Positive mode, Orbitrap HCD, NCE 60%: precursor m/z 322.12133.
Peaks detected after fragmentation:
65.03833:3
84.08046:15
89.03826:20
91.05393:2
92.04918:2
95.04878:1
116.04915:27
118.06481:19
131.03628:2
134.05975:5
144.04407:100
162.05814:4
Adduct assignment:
[M+H]+
What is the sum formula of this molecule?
C15H19N3O3S
Elucidated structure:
CS(=O)(=O)N1CCCC(NC(=O)c2cc3ccccc3[nH]2)C1
